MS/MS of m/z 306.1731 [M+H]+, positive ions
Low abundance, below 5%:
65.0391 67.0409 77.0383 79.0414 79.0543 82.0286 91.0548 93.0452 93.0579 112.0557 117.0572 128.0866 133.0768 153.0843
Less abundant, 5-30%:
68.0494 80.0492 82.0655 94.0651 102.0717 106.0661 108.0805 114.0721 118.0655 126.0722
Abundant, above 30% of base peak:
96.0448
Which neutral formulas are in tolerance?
C15H20FN5O (+2.1 ppm), C13H25FN3O2P (-3.3 ppm), C15H23N5S (-5.2 ppm), C14H24FNO5 (+6.5 ppm), C10H23N7O2S (+8.0 ppm); 16 CHNOPSFCl formulas within 10 ppm
Molecular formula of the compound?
C15H20FN5O
Rings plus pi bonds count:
8
Structure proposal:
C(NCc1cncnc1)C1CC(F)CN1Cc1cc(C)no1
Instrument:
Bruker timsTOF Pro 2
Which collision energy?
60 eV
Collision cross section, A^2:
169.0
